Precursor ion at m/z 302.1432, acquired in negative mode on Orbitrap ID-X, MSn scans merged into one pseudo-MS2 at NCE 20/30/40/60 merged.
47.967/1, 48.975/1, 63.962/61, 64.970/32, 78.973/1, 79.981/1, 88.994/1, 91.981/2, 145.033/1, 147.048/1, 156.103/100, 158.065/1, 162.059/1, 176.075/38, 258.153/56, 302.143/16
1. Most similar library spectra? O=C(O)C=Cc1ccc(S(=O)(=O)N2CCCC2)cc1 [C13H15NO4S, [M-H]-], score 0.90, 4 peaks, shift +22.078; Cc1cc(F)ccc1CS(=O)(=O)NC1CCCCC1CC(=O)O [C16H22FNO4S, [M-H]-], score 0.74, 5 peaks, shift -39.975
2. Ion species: [M-H]-
3. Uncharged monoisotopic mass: 303.1504
4. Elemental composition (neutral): C14H25NO4S
5. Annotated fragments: 258.153 C13H24NO2S-; 176.075 C7H14NO2S-; 156.103 C8H14NO2-; 64.970 HO2S-; 63.962 O2S-
6. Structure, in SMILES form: C1C(CCC(=O)O)CCCN1S(=O)(=O)CCC1CCC1
